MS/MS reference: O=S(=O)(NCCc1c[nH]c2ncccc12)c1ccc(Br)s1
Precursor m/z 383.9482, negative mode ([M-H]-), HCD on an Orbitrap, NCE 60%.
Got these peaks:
30-100%:
78.9188, 80.9804
5-30%:
44.9980, 94.9835, 146.0726, 159.9535, 160.9069, 172.0520, 239.8798
0-5%:
64.9701, 174.0676
